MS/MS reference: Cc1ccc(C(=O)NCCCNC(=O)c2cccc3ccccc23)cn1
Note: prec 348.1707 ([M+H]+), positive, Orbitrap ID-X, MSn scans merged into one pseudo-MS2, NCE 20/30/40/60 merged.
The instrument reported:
m/z:51.0229 rel_int:13
m/z:77.0385 rel_int:27 ion:C6H5+
m/z:126.0464 rel_int:13 ion:C10H6+
m/z:127.0542 rel_int:37 ion:C10H7+
m/z:145.0646 rel_int:59
m/z:155.0497 rel_int:100 ion:C11H7O+
m/z:155.0603 rel_int:57
m/z:348.1710 rel_int:20 ion:C21H22N3O2+
